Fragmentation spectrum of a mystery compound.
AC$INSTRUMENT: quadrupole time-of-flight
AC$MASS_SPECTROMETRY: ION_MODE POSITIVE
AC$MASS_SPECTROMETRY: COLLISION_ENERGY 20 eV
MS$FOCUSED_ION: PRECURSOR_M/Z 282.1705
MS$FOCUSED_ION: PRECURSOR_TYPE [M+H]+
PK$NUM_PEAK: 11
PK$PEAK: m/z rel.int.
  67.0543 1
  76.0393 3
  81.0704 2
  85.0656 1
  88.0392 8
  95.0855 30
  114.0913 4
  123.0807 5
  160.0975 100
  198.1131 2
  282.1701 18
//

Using [M+H]+, the arithmetic 282.1705 - 1.0073 gives 281.1632 Da for M.
Neutral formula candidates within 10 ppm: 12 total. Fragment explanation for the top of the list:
C15H23NO4 +1.8 ppm, 100%
C9H24N5O3P +5.5 ppm, 97%
C8H20FN7O3 +7.3 ppm, 97%
Fragment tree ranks C15H23NO4 first (+1.8 ppm, RDBE 5).
Annotated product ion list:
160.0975 C7H14NO3+, loss of C8H10O
123.0807 C8H11O+, loss of C7H13NO3
114.0913 C6H12NO+, loss of C9H12O3
95.0855 C7H11+, loss of C8H13NO4
88.0392 C3H6NO2+, loss of C12H18O2
Matched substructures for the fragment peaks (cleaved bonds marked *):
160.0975 *N(CC(=O)O)C1CCOCC1
123.0807 *C(=O)CC1=CCCCC1
114.0913 *CN(*)C1CCOCC1
95.0855 *CC1=CCCCC1
The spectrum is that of 2-[2-(cyclohex-1-en-1-yl)-N-(oxan-4-yl)acetamido]acetic acid, C15H23NO4, SMILES O=C(O)CN(C(=O)CC1=CCCCC1)C1CCOCC1.
